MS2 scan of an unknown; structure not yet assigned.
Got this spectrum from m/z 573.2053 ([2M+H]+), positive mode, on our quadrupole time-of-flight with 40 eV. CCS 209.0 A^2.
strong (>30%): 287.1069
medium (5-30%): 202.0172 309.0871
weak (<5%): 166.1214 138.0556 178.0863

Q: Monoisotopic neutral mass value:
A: 286.0987
Q: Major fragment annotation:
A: 202.0172 C7H8NO4S+
Q: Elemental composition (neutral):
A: C12H18N2O4S
Q: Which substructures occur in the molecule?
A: amide; sulfonamide; furan
Q: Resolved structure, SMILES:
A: C=C(C)CN(C)C(=O)c1ccc(S(=O)(=O)N(C)C)o1
